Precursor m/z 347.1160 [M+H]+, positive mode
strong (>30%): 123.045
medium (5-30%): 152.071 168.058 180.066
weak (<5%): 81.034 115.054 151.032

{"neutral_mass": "346.1084", "candidate_formulas": "C18H19ClN2O3 (+0.9 ppm), C11H19ClN8OS (-1.1 ppm), C19H22O2S2 (+7.5 ppm), C14H14F4N4O2 (+9.9 ppm); 89 CHNOPSFCl formulas within 10 ppm", "formula": "C18H19ClN2O3", "fragments": "180.066 C9H10NO3+, 168.058 C9H11ClN+, 123.045 C7H7O2+", "smiles": "Cc1cc(C(=O)NCC(=O)NC2(c3ccc(Cl)cc3)CC2)c(C)o1", "instrument": "Bruker timsTOF Pro 2", "collision_energy": "stepped 20/40/60 eV", "ccs": "188.7"}
